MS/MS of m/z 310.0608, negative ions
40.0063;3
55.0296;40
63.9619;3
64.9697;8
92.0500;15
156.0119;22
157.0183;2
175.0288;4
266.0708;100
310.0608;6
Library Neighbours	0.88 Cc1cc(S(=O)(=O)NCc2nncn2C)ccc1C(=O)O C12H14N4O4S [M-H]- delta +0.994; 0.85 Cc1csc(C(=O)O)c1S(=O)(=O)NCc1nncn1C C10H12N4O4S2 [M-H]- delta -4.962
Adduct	[M-H]-
Candidate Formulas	C7H17F3N3O3PS (+0.1 ppm), C11H13N5O4S (-2.4 ppm), C11H19ClNO5P (-2.8 ppm); 32 CHNOPSFCl formulas within 5 ppm
Formula	C11H13N5O4S
Precursor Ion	C11H12N5O4S-
Fragments	266.0708 C10H12N5O2S-; 175.0288 C4H7N4O2S-; 156.0119 C6H6NO2S-; 92.0500 C6H6N-; 64.9697 HO2S-
Neutral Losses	CO2 (carbon dioxide) to 266.0708
Smiles	Cc1ncc(S(=O)(=O)NCc2nncn2C)cc1C(=O)O
Instrument	Orbitrap ID-X
Collision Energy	NCE 20/30/60 merged
